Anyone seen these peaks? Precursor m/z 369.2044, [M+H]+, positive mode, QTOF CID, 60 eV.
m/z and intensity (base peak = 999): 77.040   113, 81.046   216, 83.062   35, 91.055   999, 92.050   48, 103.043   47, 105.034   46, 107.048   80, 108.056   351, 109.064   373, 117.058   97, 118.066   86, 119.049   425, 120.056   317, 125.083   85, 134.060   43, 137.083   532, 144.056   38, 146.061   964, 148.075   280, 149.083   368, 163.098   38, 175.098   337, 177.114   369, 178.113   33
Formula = C19H24N6O2
Rdbe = 11
Groups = methoxy; secondary amine; aniline nitrogen; nitrile; benzene ring; pyrrolidine; pyrimidine
Smiles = CNc1nccc(N2CC(NCc3ccc(OC)c(C#N)c3)C(OC)C2)n1
